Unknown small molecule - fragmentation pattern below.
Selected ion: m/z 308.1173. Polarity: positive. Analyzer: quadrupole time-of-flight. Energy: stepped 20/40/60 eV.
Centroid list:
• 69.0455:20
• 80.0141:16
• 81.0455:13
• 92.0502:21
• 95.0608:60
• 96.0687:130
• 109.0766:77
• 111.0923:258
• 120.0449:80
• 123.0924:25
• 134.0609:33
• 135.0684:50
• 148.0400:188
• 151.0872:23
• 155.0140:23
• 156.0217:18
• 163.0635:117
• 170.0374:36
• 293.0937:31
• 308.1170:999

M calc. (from [M+H]+): 308.1173 - 1.0073 = 307.1100 Da
40 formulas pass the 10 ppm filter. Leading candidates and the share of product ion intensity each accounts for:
C13H17N5O2S -0.9 ppm, 93%
C15H18ClN3O2 +4.1 ppm, 98%
C14H18N3O3P +4.7 ppm, 98%
C13H14FN5O3 +6.4 ppm, 95%
Both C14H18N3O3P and C15H18ClN3O2 rationalize the MS/MS pattern to the same extent, and the correct formula is C15H18ClN3O2 (+4.1 ppm, RDBE 8).
My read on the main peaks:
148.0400 C8H6NO2+, loss of C7H13ClN2
120.0449 C7H6NO+, loss of C8H13ClN2O
111.0923 C6H11N2+, loss of C9H8ClNO2
109.0766 C6H9N2+, loss of C9H10ClNO2
96.0687 C5H8N2+, loss of C10H11ClNO2
Which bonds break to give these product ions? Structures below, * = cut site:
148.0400 *C(=O)Nc1ccc(OC)c(*)c1
120.0449 *Nc1ccc(OC)c(*)c1
111.0923 *n1ccnc1C(C)C
109.0766 *n1ccnc1C(C)C
Best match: COc1ccc(NC(=O)Cn2ccnc2C(C)C)cc1Cl [C15H18ClN3O2]
